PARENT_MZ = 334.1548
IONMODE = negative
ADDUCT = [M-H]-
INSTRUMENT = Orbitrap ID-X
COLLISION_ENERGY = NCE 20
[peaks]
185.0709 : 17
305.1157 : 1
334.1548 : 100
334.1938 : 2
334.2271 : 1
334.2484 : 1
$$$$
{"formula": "C20H21N3O2", "smiles": "c1cc2nc(C3CC(=O)N(c4ccc(OCC)cc4)C3)[nH]c2cc1C"}
